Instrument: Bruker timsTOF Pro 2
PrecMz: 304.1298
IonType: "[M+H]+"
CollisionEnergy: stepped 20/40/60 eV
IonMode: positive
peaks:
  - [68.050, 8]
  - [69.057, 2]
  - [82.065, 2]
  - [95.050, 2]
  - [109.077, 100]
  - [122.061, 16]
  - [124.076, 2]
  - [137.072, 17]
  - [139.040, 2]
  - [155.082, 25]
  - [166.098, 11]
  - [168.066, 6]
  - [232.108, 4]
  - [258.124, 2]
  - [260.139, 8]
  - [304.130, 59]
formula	C15H17N3O4
smiles	Cc1nn(C)cc1CC(=O)N1CCc2occc2C1C(=O)O
